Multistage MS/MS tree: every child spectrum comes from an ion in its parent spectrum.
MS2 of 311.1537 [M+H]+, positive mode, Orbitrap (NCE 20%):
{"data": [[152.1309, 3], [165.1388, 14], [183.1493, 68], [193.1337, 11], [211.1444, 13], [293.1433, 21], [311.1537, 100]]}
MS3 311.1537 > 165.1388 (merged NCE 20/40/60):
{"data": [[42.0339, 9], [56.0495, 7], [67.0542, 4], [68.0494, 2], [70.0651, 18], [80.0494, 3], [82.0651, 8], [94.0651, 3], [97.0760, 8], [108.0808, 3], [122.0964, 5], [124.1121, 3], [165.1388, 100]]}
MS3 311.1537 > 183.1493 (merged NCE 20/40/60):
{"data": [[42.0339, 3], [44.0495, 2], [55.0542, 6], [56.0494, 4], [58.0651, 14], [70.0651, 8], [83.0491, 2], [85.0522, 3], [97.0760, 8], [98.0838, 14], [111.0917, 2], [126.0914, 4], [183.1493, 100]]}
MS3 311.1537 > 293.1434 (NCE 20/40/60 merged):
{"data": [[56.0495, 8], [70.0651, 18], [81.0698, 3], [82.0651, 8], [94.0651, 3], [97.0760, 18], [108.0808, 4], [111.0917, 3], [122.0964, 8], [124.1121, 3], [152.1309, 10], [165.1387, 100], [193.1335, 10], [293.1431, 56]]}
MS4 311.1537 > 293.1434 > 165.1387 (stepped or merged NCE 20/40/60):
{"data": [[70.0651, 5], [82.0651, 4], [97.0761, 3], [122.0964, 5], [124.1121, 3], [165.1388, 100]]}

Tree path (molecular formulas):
C14H23N4O2S+ -(C4H6N2O2S)-> C10H17N2+
C14H23N4O2S+ -(C4H4N2OS)-> C10H19N2O+
C14H23N4O2S+ -(H2O)-> C14H21N4OS+ -(C4H4N2OS)-> C10H17N2+
formula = C14H22N4O2S
smiles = O=C(CN1CCN(CC(O)C2CC2)CC1)Nc1nccs1
